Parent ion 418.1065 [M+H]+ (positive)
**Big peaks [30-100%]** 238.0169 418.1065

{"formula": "C19H19N3O6S", "rdbe": "12", "groups": "amide; lactam; sulfonamide; benzene ring; piperazine; furan", "smiles": "O=C(c1cccc(N2C(=O)CCS2(=O)=O)c1)N1CCN(C(=O)c2ccco2)CC1", "name": "2-(3-{[4-(2-furoyl)-1-piperazinyl]carbonyl}phenyl)-3-isothiazolidinone 1,1-dioxide", "instrument": "Orbitrap ID-X", "collision_energy": "20% (normalized)"}
